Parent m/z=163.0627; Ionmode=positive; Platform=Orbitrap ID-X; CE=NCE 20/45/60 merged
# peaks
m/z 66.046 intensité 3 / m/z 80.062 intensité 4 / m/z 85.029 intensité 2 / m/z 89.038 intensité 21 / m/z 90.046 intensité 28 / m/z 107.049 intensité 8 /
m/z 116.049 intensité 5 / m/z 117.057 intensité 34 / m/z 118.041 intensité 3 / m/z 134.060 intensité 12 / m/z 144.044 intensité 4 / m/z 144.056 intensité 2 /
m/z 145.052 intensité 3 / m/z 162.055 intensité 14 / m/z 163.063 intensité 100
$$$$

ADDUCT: [M]+
NEUTRAL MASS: 163.0633
FORMULA: C9H9NO2
SMILES: O=C(O)c1cccc2c1NCC2
